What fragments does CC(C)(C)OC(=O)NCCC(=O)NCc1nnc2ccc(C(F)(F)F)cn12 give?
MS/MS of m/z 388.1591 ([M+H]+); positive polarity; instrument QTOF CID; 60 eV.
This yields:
146.0216 15
152.0307 3
161.0328 3
172.0368 4
188.0433 100 C7H5F3N3+
200.0436 86 C8H5F3N3+
217.0678 6
